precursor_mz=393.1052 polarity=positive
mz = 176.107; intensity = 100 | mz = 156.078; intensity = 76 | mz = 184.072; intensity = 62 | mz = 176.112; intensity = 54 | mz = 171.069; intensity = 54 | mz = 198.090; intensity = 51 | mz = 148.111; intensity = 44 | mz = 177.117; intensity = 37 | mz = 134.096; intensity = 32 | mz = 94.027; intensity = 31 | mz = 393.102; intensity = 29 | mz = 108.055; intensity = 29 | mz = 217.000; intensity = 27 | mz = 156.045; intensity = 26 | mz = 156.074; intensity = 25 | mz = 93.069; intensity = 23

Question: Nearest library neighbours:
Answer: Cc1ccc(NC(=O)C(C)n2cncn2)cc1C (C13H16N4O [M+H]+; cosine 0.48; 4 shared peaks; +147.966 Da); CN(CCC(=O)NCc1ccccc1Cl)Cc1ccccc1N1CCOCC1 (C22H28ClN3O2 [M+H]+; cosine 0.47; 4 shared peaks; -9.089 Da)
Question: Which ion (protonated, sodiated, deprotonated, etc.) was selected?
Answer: [M+Na]+
Question: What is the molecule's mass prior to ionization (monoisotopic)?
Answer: 370.1151
Question: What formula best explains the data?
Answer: C20H19FN2O2S
Question: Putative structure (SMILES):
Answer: CCN(C(=O)Cn1c(-c2ccccc2F)csc1=O)c1ccccc1C
Question: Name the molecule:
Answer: N-ethyl-2-[4-(2-fluorophenyl)-2-oxo-2,3-dihydro-1,3-thiazol-3-yl]-N-(2-methylphenyl)acetamide
Question: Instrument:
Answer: Bruker timsTOF Pro 2
Question: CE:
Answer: 40 eV
Question: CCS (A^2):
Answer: 191.8
